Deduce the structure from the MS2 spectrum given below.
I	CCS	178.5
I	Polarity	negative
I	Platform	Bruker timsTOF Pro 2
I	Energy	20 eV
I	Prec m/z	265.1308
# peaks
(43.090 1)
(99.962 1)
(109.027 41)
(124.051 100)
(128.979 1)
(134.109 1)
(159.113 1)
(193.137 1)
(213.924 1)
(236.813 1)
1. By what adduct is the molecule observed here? [M-H]-
2. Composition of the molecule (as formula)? C12H18N4O3
3. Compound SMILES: COc1cc(NC(=O)NCC2(C)CCOC2)ncn1
